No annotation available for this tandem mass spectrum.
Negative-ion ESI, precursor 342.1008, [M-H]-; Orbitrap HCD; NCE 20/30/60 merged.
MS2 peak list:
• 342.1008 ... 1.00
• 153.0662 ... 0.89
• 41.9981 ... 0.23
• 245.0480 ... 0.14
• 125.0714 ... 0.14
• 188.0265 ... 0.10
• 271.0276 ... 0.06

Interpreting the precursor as [M-H]- gives M = 342.1008 + 1.0073, i.e. 343.1081 Da.
Mass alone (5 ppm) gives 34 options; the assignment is C18H18ClN3O2, error -2.0 ppm, RDBE 11.
Explaining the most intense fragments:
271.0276 C14H8ClN2O2-, loss of C4H9N
245.0480 C13H10ClN2O-, loss of C5H7NO
188.0265 C11H7ClN-, loss of C7H10N2O2
153.0662 C7H9N2O2-, loss of C11H8ClN
125.0714 C6H9N2O-, loss of C12H8ClNO
41.9981 CNO-, loss of C17H17ClN2O; cyanate
Note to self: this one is n1cc(C(=O)NCC(=O)NCC2CC2)cc(-c2ccc(Cl)cc2)c1, C18H18ClN3O2.
